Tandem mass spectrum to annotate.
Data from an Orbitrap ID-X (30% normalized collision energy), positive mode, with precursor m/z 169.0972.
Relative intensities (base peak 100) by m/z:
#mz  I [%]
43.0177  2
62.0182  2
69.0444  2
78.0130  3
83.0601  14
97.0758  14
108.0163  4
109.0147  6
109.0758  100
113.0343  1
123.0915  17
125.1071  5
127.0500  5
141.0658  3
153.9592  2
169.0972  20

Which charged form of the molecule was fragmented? [M+H]+. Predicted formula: C8H12N2O2. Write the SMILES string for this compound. CC(CC(=O)O)c1cnn(C)c1.
